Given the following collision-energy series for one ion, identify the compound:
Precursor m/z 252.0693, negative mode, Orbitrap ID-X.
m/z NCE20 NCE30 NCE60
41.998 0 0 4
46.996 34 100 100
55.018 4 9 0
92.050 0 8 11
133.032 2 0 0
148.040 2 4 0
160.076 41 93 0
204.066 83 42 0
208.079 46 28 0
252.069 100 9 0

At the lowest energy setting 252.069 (C12H14NO3S-) is the base peak; at the highest, 46.996 (CH3S-) is.
adduct	[M-H]-
fragments	208.079 C11H14NOS-, 204.066 C11H10NO3-, 160.076 C10H10NO-, 92.050 C6H6N-, 46.996 CH3S-
formula	C12H15NO3S
smiles	CSCC(C)C(=O)Nc1ccc(C(=O)O)cc1
